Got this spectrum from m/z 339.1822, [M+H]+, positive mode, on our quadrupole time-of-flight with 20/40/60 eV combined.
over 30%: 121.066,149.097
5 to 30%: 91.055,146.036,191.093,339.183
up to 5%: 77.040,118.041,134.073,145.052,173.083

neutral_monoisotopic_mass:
338.1743
Annotate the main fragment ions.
191.093 C9H11N4O+, 149.097 C10H13O+, 146.036 C7H4N3O+, 121.066 C8H9O+, 91.055 C7H7+
Neutral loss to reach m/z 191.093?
C10H12O
Telltale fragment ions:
121.066 = methoxybenzyl, 91.055 = benzyl/tropylium, 77.040 = phenyl
Top-ranked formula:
C19H22N4O2
Please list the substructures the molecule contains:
amide, methoxy, benzene ring, imidazole, pyrimidine
SMILES:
CCN(C(=O)c1cn2cccnc2n1)C(C)Cc1ccc(OC)cc1
